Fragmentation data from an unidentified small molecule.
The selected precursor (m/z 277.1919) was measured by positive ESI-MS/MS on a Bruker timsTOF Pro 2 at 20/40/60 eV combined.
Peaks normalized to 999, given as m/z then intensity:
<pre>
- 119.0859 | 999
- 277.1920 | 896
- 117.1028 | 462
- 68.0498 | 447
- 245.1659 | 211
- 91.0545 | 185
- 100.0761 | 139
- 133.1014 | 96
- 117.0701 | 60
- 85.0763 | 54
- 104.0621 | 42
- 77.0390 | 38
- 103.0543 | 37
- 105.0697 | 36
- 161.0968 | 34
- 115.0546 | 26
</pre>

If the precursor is [M+H]+, then M = 277.1919 - 1.0073 = 276.1846 Da.
10 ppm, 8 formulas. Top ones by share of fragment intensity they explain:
C13H25FN2O3 -1.1 ppm, 46%
C16H24N2O2 +3.1 ppm, 100%
C9H21FN8O +8.6 ppm, 52%
C13H28N2O2S -9.1 ppm, 38%
C16H24N2O2 (+3.1 ppm, RDBE 6) gives the best fit to the product ions.
Formulas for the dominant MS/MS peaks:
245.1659 C15H21N2O+, loss of methanol (CH4O)
133.1014 C10H13+, loss of C6H12N2O2
119.0859 C9H11+, loss of C7H14N2O2
117.1028 C5H13N2O+, loss of C11H12O
117.0701 C9H9+, loss of C7H16N2O2
100.0761 C5H10NO+, loss of C11H15NO
91.0545 C7H7+, loss of C9H18N2O2; benzyl/tropylium
85.0763 C4H9N2+, loss of C12H16O2
68.0498 C4H6N+, loss of C12H19NO2
Hence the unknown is COC1CNCC1NC(=O)CCc1ccc(C)cc1C, corresponding to C16H24N2O2.
